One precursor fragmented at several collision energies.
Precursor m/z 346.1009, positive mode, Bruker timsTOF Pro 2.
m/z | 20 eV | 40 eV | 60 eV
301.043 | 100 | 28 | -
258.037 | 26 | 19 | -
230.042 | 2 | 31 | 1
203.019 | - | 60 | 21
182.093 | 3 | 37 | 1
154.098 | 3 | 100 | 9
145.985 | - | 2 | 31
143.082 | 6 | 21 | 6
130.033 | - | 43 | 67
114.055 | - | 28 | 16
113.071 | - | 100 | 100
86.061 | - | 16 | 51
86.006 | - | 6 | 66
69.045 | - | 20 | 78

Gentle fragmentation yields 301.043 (C10H13N4O3S2+) as the main ion, while stronger fragmentation makes 113.071 (C5H9N2O+) the main ion.
1. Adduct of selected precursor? [M+H]+
2. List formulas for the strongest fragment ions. 301.043 C10H13N4O3S2+; 258.037 C9H12N3O2S2+; 230.042 C8H12N3OS2+; 145.985 C3H4N3S2+; 143.082 C6H11N2O2+; 114.055 C5H8NO2+; 113.071 C5H9N2O+; 86.061 C4H8NO+
3. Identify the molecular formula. C12H19N5O3S2
4. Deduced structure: CCNC(=O)NC(=O)C(C)Sc1nnc(N2CCOCC2)s1
